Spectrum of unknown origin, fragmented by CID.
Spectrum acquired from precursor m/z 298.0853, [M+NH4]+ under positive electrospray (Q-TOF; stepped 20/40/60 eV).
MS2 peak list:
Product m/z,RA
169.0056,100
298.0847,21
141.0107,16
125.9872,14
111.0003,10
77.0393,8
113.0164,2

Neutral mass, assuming [M+NH4]+: 298.0853 - 18.0338 = 280.0515 Da.
52 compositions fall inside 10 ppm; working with C12H12N2O4S (-1.1 ppm; RDBE 8).
Taking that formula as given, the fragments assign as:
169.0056 C6H5N2O2S+, loss of C6H11NO2
141.0107 C5H5N2OS+, loss of C7H11NO3
111.0003 C4H3N2S+, loss of C8H13NO4
Explained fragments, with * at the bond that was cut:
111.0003 *Cc1csc(N*)n1
The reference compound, CCOC(=O)Cc1csc(NC(=O)c2ccco2)n1, has the formula C12H12N2O4S.
